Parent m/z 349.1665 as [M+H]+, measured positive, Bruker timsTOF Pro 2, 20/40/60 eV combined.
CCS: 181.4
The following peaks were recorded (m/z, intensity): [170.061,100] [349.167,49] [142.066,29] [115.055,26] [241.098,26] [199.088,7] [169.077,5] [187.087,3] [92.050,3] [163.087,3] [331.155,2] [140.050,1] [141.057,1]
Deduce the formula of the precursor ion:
C20H21N4O2+
Which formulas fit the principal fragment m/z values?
241.098 C14H13N2O2+, 199.088 C12H11N2O+, 187.087 C11H11N2O+, 170.061 C11H8NO+, 169.077 C11H9N2+, 142.066 C10H8N+, 92.050 C6H6N+
What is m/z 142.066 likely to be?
C10H8N+
Formula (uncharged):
C20H20N4O2
Which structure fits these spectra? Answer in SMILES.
Cc1ccc2cccc(C(=O)NCCC(=O)NCc3cccnc3)c2n1
